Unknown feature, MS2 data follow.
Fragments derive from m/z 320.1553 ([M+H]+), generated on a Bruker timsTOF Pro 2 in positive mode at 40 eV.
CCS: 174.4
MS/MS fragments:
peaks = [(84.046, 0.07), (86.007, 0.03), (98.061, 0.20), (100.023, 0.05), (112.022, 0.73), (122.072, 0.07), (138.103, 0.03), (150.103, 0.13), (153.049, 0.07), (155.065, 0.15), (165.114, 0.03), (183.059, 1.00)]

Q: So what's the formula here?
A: C15H21N5OS
Q: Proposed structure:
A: Cn1c(CN2CCOC(c3nccs3)C2)nnc1C1CCC1
